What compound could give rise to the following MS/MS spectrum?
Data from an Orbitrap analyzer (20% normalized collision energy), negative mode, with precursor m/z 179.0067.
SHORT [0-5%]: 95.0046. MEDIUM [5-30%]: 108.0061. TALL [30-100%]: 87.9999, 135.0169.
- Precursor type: [M-H]-
- Formula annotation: C5H3F3N2O2
- Enter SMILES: O=C(O)c1[nH]ncc1C(F)(F)F
